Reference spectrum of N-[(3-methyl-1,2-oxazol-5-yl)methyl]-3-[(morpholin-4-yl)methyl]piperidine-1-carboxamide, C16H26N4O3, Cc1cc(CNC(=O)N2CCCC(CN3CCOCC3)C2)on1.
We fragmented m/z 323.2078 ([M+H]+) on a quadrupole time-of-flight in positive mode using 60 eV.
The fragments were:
Peak m/z,int,ion
70.065,4,C4H8N+
96.045,3,C5H6NO+
96.081,4,C6H10N+
98.097,7,C6H12N+
100.076,100,C5H10NO+
